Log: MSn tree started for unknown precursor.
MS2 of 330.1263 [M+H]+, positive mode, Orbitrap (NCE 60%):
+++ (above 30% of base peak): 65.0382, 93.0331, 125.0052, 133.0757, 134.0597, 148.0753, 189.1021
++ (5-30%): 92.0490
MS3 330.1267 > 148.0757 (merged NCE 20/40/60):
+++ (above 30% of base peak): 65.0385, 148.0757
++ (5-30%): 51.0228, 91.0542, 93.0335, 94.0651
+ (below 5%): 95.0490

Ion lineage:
C17H20N3O2S+ -(C8H10N2OS)-> C9H10NO+
Formula	C17H19N3O2S
Smiles	CCC(=O)Nc1ccc(C(C)=NNC(=O)c2ccc(C)s2)cc1
Name	N-{4-[(1E)-1-{2-[(5-methylthiophen-2-yl)carbonyl]hydrazinylidene}ethyl]phenyl}propanamide
